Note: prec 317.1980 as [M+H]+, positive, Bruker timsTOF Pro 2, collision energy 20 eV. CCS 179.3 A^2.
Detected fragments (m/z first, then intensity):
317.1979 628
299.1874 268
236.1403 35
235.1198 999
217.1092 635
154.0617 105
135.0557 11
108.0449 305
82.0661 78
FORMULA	C17H24N4O2
SMILES	Cc1c(NC(=O)c2cccn2C)c(=O)n(C2CCCCC2)n1C
NAME	N-(2-cyclohexyl-1,5-dimethyl-3-oxo-2,3-dihydro-1H-pyrazol-4-yl)-1-methyl-1H-pyrrole-2-carboxamide
